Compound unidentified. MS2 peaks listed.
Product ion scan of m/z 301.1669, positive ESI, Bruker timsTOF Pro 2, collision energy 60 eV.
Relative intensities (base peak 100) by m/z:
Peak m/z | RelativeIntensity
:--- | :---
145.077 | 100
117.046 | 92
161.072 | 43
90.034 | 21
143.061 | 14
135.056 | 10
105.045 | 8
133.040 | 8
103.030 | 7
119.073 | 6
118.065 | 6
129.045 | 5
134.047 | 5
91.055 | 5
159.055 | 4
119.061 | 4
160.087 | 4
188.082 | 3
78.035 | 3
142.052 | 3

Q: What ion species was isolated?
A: [M+H]+
Q: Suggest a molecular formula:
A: C16H20N4O2
Q: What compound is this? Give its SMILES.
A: CC1CN(C)CC(c2nc(-c3cc(C4CC4)ccn3)no2)O1
